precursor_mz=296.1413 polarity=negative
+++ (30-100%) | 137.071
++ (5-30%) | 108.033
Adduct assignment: [M-H-H2O]-
What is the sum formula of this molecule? C17H21N3O3
What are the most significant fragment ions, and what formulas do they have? 137.071 C7H9N2O-
Deduced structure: CCn1nc(C)c(C(=O)N2CCOc3cc(O)ccc3C2)c1C
Instrument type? Bruker timsTOF Pro 2
Collision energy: 20 eV
Collision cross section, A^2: 181.7
